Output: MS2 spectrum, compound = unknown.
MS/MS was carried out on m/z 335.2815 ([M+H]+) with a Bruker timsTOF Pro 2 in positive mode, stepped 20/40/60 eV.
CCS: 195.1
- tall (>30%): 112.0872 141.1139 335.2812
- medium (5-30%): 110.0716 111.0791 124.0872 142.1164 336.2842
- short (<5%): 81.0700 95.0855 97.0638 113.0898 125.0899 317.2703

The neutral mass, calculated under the [M+H]+ assumption, is 335.2815 - 1.0073 = 334.2742 Da.
Even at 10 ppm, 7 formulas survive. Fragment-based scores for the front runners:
C17H39N2O2P -2.1 ppm, 82%
C19H34N4O +2.9 ppm, 87%
C12H31FN10 +7.5 ppm, 76%
Highest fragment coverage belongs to C19H34N4O, which deviates by +2.9 ppm and has RDBE 5.
What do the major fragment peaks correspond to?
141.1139 C6H13N4+, loss of C13H22O
124.0872 C6H10N3+, loss of C13H25NO
112.0872 C5H10N3+, loss of C14H25NO
111.0791 C7H11O+, loss of C12H24N4
110.0716 C5H8N3+, loss of C14H27NO
For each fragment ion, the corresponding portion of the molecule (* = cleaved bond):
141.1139 *NCC(C)c1nncn1C
124.0872 *CC(C)c1nncn1C
112.0872 *C(C)c1nncn1C
110.0716 *C(C)c1nncn1C
The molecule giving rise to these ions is CCC(C)(C)C1CCC(CC(=O)NCC(C)c2nncn2C)CC1 (C19H34N4O).
